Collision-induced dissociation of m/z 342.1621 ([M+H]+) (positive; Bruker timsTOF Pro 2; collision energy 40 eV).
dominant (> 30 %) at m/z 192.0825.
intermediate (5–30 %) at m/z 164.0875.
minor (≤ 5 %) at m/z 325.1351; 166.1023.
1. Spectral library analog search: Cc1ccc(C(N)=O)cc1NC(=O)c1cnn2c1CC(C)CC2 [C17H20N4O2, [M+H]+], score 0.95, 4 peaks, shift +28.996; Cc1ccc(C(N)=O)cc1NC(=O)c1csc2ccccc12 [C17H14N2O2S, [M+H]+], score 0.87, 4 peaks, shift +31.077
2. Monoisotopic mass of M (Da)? 341.1540
3. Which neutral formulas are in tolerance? C12H20FN9S (+0.5 ppm), C19H20FN3O2 (+2.5 ppm), C22H19N3O (+5.9 ppm), C17H28NO2PS (-8.8 ppm); 45 CHNOPSFCl formulas within 10 ppm
4. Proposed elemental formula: C19H20FN3O2
5. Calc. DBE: 11
6. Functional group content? amide, aniline nitrogen, benzene ring, pyrrolidine, aryl fluoride
7. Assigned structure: Cc1c(NC(=O)c2ccc(N3CCCC3)c(F)c2)cccc1C(N)=O
